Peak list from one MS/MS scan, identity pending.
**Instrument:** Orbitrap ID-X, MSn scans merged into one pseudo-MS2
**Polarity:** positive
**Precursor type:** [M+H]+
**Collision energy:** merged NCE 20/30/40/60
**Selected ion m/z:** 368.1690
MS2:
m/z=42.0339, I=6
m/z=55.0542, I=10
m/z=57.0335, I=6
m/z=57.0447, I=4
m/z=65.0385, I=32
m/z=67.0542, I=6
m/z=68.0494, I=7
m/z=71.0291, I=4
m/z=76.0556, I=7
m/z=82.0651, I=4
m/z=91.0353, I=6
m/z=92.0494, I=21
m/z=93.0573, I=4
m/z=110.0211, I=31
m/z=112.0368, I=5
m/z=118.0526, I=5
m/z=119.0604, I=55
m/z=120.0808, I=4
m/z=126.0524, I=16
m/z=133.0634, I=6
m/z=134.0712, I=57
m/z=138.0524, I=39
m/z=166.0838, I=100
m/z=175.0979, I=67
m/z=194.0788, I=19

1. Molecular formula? C17H20F3N5O
2. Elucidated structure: c1nc(-c2cccc(NC(=O)C3CCCN(CC(F)(F)F)C3)c2)nn1C
